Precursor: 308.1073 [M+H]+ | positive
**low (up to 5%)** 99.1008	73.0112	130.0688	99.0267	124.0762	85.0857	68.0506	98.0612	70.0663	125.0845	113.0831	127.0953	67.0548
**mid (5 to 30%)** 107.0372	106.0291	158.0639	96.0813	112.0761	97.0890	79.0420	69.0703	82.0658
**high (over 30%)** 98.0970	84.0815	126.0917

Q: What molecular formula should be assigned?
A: C14H17N3O3S
Q: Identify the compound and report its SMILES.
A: Cc1occc1-c1nnc(SCC2CCCN(C)C2=O)o1
Q: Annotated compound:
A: 1-methyl-3-({[5-(2-methylfuran-3-yl)-1,3,4-oxadiazol-2-yl]sulfanyl}methyl)piperidin-2-one
Q: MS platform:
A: Bruker timsTOF Pro 2
Q: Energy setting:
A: 60 eV
Q: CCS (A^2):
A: 171.3
